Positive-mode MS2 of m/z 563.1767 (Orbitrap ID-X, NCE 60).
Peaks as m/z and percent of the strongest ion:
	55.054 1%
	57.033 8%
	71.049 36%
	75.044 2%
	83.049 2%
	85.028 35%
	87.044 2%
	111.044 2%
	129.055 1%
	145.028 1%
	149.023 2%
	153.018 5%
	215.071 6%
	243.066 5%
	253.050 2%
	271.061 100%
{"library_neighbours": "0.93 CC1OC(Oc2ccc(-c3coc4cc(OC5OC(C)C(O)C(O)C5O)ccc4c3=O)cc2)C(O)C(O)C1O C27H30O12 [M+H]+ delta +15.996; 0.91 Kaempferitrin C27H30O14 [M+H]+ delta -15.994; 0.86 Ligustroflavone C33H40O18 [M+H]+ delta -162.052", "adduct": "[M+H]+", "formula": "C27H30O13", "diagnostic_ions": "153.018 = flavonoid A-ring RDA ion (1,3A+)", "np_class": "Shikimates and Phenylpropanoids > Isoflavonoids > Isoflavones", "smiles": "c1cc(OC2OC(C)C(O)C(O)C2O)ccc1-c1coc2cc(OC3OC(C)C(O)C(O)C3O)cc(O)c2c1=O", "reported_from": "Kitasatospora kifunensis"}
